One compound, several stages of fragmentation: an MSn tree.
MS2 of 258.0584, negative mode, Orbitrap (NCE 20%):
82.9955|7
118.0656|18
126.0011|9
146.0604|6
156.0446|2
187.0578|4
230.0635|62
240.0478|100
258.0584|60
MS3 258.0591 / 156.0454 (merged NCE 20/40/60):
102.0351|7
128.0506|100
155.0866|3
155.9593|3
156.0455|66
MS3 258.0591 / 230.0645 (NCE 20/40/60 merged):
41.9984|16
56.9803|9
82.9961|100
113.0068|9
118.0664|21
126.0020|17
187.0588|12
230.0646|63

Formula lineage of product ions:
C14H12NO2S-, minus C4H6OS gives C10H6NO-
C14H12NO2S-, minus CO gives C13H12NOS-
adduct: [M-H]-
formula: C14H13NO2S
smiles: O=C(NC1c2ccccc2CC1O)c1ccsc1
